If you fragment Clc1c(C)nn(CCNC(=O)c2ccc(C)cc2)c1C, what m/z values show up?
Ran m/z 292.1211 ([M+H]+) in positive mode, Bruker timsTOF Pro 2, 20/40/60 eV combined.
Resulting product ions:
65.039[3];91.054[64] = C7H7+;119.050[87] = C8H7O+;162.092[100] = C10H12NO+;292.122[7] = C15H19ClN3O+
Collision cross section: 169.1
